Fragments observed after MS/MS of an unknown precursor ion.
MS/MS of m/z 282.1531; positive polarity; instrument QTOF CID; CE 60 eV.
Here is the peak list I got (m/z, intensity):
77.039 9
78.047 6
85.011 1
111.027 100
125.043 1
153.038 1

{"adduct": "[M+H]+", "formula": "C15H23NO2S", "smiles": "CCC1(NC(=O)CCc2ccc(C)s2)CCOCC1", "name": "N-(4-ethyloxan-4-yl)-3-(5-methylthiophen-2-yl)propanamide"}
